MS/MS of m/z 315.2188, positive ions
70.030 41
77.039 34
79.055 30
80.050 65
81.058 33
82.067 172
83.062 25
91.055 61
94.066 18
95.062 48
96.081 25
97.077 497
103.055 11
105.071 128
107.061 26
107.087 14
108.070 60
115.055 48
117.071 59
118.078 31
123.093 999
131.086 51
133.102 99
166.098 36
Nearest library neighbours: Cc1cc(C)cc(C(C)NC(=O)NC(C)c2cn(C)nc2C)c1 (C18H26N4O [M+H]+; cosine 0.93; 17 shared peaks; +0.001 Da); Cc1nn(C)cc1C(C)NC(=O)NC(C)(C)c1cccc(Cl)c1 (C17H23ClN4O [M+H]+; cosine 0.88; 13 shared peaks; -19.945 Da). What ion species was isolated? [M+H]+. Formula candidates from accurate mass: C15H27FN4O2 (-0.9 ppm), C10H28ClFN8 (+1.8 ppm), C18H26N4O (+2.7 ppm), C12H28F2N4O3 (-4.5 ppm); 13 CHNOPSFCl formulas within 10 ppm. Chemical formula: C18H26N4O. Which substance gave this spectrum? 3-[1-(1,3-dimethyl-1H-pyrazol-4-yl)ethyl]-1-[1-(2,5-dimethylphenyl)ethyl]urea. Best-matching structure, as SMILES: c1(C)ccc(C)cc1C(C)NC(=O)NC(C)c1cn(C)nc1C. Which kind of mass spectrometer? Bruker timsTOF Pro 2. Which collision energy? 60 eV. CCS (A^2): 177.5.
